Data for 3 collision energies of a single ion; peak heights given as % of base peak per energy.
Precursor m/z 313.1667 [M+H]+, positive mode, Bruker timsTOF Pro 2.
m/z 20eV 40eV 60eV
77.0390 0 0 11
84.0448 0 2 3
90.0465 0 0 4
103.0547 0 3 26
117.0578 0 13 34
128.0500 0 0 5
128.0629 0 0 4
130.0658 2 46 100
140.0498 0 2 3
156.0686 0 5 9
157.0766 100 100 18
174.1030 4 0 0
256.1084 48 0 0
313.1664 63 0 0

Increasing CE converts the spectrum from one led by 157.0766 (C10H9N2+) to one led by 130.0658 (C9H8N+).
FRAGMENTS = 256.1084 C14H14N3O2+, 157.0766 C10H9N2+, 130.0658 C9H8N+, 117.0578 C8H7N+, 77.0390 C6H5+
FORMULA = C17H20N4O2
SMILES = N(Cc1ccccc1-n1cccn1)C(=O)C1CC(=O)N(CC)C1
